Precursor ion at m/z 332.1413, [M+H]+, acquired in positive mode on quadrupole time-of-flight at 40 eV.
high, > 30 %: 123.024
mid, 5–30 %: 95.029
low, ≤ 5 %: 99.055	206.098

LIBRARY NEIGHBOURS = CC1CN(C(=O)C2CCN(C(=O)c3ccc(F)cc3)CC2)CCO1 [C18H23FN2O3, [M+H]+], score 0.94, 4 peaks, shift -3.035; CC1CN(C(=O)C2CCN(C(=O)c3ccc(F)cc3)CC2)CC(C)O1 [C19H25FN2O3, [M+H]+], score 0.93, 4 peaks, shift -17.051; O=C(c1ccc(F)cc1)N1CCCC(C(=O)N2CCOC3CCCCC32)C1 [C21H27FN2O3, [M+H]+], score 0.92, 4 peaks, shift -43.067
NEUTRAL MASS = 331.1332
CANDIDATE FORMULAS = C8H20F2N7O3P (+2.1 ppm), C17H18FN3O3 (+2.4 ppm), C20H17N3O2 (+5.9 ppm), C10H21N9S2 (-6.4 ppm); 56 CHNOPSFCl formulas within 10 ppm
FORMULA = C17H18FN3O3
SMILES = Cc1cc(NC(=O)C2CCN(C(=O)c3ccccc3F)CC2)no1
